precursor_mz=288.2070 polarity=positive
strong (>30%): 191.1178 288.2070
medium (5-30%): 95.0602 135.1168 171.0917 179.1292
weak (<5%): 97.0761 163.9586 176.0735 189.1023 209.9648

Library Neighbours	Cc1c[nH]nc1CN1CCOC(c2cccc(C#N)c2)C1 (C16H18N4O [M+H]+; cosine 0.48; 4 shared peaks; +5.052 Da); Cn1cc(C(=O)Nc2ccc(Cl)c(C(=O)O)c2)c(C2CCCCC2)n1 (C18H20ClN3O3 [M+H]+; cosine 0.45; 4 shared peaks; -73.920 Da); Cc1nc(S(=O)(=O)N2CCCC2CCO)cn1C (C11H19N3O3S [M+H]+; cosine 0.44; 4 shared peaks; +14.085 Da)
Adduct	[M+H]+
Formula	C17H25N3O
Fragments	191.1178 C11H15N2O+, 171.0917 C11H11N2+, 135.1168 C10H15+, 95.0602 C5H7N2+
Smiles	OC1CC2CN(CC3CCCC3)Cc3cccnc3N2C1
Instrument	Orbitrap ID-X
Collision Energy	20% (normalized)
